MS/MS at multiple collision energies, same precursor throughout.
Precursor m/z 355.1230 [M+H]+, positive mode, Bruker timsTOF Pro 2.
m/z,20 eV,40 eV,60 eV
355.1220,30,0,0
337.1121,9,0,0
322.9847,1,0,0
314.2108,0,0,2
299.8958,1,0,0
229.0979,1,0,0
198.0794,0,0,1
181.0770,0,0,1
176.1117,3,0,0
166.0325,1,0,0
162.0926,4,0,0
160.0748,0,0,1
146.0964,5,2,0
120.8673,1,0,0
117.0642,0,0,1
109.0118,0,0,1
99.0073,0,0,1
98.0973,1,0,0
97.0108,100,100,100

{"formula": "C18H18N4O2S", "smiles": "O=C(c1cn(Cc2cccs2)nn1)N1CCc2ccccc2C1CO"}
